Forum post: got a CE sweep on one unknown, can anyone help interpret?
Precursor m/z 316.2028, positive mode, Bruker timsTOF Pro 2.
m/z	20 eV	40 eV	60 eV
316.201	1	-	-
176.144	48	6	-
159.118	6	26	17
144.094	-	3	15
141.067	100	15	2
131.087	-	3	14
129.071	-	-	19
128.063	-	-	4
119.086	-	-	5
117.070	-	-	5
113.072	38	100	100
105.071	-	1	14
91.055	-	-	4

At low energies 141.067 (C6H9N2O2+) dominates the spectrum; 113.072 (C5H9N2O+) does so at high energies.
1. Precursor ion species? [M+H]+
2. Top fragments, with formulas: 176.144 C12H18N+, 159.118 C12H15+, 144.094 C11H12+, 141.067 C6H9N2O2+, 131.087 C10H11+, 129.071 C10H9+, 113.072 C5H9N2O+, 105.071 C8H9+
3. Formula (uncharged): C18H25N3O2
4. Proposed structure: Cc1ccc2c(c1)CN(C(=O)CN1CCCNC1=O)C(C)(C)C2
